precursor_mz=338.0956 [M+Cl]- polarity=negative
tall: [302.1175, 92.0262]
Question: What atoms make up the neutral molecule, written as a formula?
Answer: C20H17NO2
Question: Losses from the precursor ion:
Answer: ClH (hydrogen chloride) to 302.1175
Question: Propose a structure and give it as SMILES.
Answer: c1c(OC)cccc1C(=O)Nc1cccc(-c2ccccc2)c1
Question: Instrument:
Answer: Orbitrap ID-X
Question: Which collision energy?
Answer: NCE 15/20/60 merged
